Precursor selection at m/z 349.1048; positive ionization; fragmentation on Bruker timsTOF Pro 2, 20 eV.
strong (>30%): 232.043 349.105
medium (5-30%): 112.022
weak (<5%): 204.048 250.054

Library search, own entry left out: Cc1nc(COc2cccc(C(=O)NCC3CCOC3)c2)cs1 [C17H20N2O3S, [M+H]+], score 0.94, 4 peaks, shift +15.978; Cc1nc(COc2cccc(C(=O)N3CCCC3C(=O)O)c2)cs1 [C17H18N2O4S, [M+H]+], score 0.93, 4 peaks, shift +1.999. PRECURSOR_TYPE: [M+H]+. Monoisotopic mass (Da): 348.0966. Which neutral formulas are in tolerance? C17H20N2O2S2 (+2.6 ppm), C13H16F3N4O2P (+3.5 ppm), C10H17FN8OS2 (+7.0 ppm); 107 CHNOPSFCl formulas within 10 ppm. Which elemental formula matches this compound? C17H20N2O2S2. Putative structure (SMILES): Cc1nc(COc2cccc(C(=O)N3CCSC(C)C3)c2)cs1.
